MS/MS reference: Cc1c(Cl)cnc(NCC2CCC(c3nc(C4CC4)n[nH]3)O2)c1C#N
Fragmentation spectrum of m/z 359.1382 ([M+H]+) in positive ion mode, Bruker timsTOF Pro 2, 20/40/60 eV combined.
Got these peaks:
**MEDIUM (5-30%)** 148.0875 [C8H10N3+]	174.1032 [C10H12N3+]	180.0328 [C8H7ClN3+]	192.1140 [C10H14N3O+]	206.0489 [C10H9ClN3+]	250.0748 [C12H13ClN3O+]	341.1291 [C17H18ClN6+]
**STRONG (above 30% of base peak)** 359.1386 [C17H20ClN6O+]
Ion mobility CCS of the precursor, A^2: 183.4
